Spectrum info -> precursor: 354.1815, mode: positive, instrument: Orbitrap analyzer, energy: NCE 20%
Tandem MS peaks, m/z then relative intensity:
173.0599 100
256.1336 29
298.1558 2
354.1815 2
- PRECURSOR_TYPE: [M+H]+
- Candidate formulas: C20H23N3O3 (+0.8 ppm), C10H24FN9O2S (-4.4 ppm), C15H32ClN3S2 (+4.5 ppm); 23 CHNOPSFCl formulas within 5 ppm
- Which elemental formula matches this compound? C20H23N3O3
- Major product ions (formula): 256.1336 C16H18NO2+; 173.0599 C11H9O2+
- Can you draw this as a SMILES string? n1c(C2CCCCN2C(=O)c2coc3ccc(CC)cc23)noc1CC
